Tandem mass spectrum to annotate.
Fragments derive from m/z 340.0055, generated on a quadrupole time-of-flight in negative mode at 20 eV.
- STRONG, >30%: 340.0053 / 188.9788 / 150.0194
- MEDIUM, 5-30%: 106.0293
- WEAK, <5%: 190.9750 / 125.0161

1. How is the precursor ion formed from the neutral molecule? [M-H]-
2. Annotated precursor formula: C14H11ClNO5S-
3. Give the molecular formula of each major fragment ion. 188.9788 C7H6ClO2S-; 150.0194 C7H4NO3-; 106.0293 C6H4NO-
4. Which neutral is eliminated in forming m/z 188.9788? C7H5NO3
5. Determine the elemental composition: C14H12ClNO5S
6. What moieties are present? carboxylic acid, phenol, aniline nitrogen, sulfonamide, benzene ring, aryl chloride
7. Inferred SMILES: c1cc(Cl)cc(S(=O)(=O)Nc2ccc(C(=O)O)cc2O)c1C
